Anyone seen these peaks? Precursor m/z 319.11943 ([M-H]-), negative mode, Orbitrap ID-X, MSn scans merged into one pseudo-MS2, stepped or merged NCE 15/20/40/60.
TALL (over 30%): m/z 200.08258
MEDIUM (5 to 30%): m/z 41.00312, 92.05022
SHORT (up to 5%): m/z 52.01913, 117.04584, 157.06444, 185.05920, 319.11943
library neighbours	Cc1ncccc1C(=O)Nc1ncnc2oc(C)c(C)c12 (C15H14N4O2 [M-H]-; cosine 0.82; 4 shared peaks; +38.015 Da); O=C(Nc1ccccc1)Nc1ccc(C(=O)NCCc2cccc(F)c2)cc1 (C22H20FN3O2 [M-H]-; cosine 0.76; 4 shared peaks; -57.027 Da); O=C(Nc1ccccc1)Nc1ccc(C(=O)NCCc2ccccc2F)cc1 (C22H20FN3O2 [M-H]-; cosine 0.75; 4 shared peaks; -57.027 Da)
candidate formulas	C18H16N4O2 (-1.9 ppm), C9H18FN8O2P (-2.3 ppm), C10H18ClFN8O (-2.8 ppm), C11H21F4N2O2P (-3.0 ppm); 27 CHNOPSFCl formulas within 5 ppm
formula	C18H16N4O2
smiles	Cn1nc(-c2cccc(NC(=O)Nc3ccccc3)c2)ccc1=O
